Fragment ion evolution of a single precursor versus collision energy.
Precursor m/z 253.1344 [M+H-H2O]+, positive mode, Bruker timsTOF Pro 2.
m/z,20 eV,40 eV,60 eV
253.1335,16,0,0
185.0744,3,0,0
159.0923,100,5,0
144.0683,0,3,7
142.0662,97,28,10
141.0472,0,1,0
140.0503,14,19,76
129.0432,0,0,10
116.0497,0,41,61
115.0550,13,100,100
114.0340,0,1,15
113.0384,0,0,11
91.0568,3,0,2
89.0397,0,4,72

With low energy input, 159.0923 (C10H11N2+) is the prominent product ion; with high energy input, 115.0550 (C9H7+) is.
fragments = 159.0923 C10H11N2+; 142.0662 C10H8N+; 140.0503 C10H6N+; 129.0432 C8H5N2+; 116.0497 C8H6N+; 115.0550 C9H7+; 114.0340 C8H4N+; 113.0384 C9H5+
formula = C16H18N2O2
smiles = N#Cc1cccc(C2(NC(=O)CC3(O)CCC3)CC2)c1
